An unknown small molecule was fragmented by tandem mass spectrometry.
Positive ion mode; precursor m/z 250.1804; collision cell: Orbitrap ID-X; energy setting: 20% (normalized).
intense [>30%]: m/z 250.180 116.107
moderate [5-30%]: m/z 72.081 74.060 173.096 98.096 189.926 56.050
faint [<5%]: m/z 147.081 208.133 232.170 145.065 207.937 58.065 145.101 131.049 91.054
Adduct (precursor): [M+H]+. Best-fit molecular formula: C15H23NO2. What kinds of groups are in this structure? alcohol; secondary amine; benzene ring. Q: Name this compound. Alprenolol. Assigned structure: C=CCc1ccccc1OCC(O)CNC(C)C.
